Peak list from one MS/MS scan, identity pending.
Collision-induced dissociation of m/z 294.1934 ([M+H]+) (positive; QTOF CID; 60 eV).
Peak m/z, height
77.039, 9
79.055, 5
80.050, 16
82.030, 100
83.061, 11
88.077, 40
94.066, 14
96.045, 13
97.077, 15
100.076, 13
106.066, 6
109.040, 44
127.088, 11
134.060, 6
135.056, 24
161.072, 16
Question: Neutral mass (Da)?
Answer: 293.1852
Question: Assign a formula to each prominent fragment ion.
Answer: 106.066 C7H8N+, 94.066 C6H8N+, 88.077 C4H10NO+, 82.030 C4H4NO+, 80.050 C5H6N+
Question: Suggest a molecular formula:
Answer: C14H23N5O2
Question: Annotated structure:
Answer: CN(CCO)Cc1cn(Cc2coc(C(C)(C)C)n2)nn1
